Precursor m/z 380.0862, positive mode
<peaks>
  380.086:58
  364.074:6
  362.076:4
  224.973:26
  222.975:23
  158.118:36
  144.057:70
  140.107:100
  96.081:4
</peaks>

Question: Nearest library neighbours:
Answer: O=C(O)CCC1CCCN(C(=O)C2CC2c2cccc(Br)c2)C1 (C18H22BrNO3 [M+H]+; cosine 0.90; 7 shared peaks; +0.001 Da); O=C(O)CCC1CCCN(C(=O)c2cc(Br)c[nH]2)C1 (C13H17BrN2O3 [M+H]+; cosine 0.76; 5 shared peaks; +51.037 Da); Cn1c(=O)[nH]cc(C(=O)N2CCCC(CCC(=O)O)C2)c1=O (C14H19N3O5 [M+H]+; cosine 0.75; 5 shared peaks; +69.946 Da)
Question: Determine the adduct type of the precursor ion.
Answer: [M+H]+
Question: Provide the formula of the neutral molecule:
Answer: C18H22BrNO3
Question: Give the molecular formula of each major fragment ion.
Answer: 362.076 C18H21BrNO2+, 222.975 C10H8BrO+, 158.118 C8H16NO2+, 144.057 C10H8O+, 140.107 C8H14NO+, 96.081 C6H10N+
Question: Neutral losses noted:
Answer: H2O (water) to 362.076
Question: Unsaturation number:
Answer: 8
Question: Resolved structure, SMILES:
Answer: O=C(O)CCC1CCCN(C(=O)C2CC2c2ccc(Br)cc2)C1
Question: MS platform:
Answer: Bruker timsTOF Pro 2
Question: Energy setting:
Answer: 20 eV
Question: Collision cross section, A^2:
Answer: 180.8
